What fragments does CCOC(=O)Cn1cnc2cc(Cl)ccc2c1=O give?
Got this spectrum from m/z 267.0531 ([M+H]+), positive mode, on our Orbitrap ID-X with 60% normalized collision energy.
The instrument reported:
m/z 182.0005: 13.0
m/z 181.0164: 100.0
m/z 166.0055: 7.4
m/z 163.9898: 9.1
m/z 163.0058: 8.2
m/z 154.0054: 13.4
m/z 138.0105: 5.1
m/z 126.0104: 6.6
